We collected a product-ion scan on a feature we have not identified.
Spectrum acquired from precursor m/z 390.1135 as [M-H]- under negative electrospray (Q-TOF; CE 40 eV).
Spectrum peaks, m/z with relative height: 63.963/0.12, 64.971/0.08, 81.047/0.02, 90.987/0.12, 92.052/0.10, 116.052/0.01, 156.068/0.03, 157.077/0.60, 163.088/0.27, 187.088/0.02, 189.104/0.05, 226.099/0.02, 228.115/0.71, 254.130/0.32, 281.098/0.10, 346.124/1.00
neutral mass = 391.1202
precursor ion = C18H20N3O5S-
neutral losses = CO2 (carbon dioxide) to 346.124
formula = C18H21N3O5S
rdbe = 10
groups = carboxylic acid; amide; benzene ring; pyrazole
smiles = CCN(C(=O)c1ccc(-n2ncc(C(=O)O)c2C)cc1)C1CCS(=O)(=O)C1
